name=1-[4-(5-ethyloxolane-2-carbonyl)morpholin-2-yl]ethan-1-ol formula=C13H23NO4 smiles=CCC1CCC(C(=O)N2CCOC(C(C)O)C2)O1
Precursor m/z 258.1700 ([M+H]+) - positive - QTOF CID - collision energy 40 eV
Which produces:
81.0706 / 999 [C6H9+]; 79.0551 / 268 [C6H7+]; 114.0919 / 241 [C6H12NO+]; 77.0395 / 59 [C6H5+]; 99.0812 / 57 [C6H11O+]; 132.1022 / 53 [C6H14NO2+]; 109.0644 / 50 [C7H9O+]; 112.0766 / 21 [C6H10NO+]
